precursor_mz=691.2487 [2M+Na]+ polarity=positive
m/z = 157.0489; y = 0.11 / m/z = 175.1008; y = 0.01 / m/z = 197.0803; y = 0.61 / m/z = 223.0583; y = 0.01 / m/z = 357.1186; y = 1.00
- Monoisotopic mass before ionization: 334.1291
- Chemical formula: C16H14N8O
- Substructures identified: urea, benzene ring, pyridine
- Report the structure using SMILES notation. O=C(NCc1nncn1-c1ccccc1)Nc1nc2ccccn2n1
- Which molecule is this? 3-[(4-phenyl-4H-1,2,4-triazol-3-yl)methyl]-1-{[1,2,4]triazolo[1,5-a]pyridin-2-yl}urea
- Which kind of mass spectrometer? Bruker timsTOF Pro 2
- Energy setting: stepped 20/40/60 eV
- CCS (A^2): 269.0
